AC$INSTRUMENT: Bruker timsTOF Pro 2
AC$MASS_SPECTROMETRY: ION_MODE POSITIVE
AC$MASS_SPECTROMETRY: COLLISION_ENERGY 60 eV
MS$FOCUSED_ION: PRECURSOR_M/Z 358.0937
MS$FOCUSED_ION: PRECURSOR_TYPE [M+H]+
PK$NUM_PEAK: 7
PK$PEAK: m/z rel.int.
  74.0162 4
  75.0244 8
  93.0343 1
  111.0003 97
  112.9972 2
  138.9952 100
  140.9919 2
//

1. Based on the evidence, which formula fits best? C16H15ClF3N3O
2. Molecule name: 1-(2-chlorobenzoyl)-3-[5-(trifluoromethyl)-1H-imidazol-2-yl]piperidine
3. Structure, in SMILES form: O=C(c1ccccc1Cl)N1CCCC(c2ncc(C(F)(F)F)[nH]2)C1
